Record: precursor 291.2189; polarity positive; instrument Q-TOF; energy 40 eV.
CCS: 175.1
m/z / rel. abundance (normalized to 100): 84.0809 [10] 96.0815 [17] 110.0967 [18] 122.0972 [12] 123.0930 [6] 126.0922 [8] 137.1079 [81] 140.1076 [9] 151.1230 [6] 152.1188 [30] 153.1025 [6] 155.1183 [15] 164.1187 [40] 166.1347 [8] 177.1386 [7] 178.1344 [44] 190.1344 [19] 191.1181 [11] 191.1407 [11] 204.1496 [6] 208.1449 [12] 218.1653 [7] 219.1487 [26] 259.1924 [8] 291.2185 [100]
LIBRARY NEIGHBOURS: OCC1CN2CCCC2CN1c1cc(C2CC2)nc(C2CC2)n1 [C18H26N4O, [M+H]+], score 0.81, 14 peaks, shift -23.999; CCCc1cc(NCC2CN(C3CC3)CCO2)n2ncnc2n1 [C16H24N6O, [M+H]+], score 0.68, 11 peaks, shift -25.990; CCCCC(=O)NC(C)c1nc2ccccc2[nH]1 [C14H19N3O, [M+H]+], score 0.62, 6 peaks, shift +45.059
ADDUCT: [M+H]+
FORMULA: C16H26N4O
FRAGMENTS: 219.1487 C13H19N2O+; 190.1344 C11H16N3+; 178.1344 C10H16N3+; 164.1187 C9H14N3+; 152.1188 C8H14N3+; 137.1079 C8H13N2+; 110.0967 C7H12N+; 96.0815 C6H10N+
SMILES: CCc1cc(N2CC3CCCN3CC2CO)nc(CC)n1
